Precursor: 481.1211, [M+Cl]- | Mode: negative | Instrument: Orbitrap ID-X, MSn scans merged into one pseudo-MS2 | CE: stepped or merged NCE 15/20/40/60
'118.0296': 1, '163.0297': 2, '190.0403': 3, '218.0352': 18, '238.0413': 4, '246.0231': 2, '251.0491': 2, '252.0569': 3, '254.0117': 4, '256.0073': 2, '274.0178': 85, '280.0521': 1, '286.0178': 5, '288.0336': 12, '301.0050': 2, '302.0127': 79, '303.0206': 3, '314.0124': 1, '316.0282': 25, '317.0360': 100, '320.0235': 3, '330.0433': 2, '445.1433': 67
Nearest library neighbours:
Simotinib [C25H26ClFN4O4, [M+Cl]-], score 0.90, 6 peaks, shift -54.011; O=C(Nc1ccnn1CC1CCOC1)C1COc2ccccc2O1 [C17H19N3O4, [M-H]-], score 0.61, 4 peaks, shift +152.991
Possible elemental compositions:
C17H29F2O9P (-0.1 ppm), C22H24ClFN4O3 (-0.9 ppm), C15H29ClF5N2O3P (-1.7 ppm), C24H28Cl2N2O2 (-2.4 ppm), C20H28F6S2 (-4.4 ppm); 125 CHNOPSFCl formulas within 5 ppm
What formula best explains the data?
C22H24ClFN4O3
Give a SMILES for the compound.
COc1cc2ncnc(Nc3ccc(F)c(Cl)c3)c2cc1OCCCN1CCOCC1
Compound:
Gefitinib
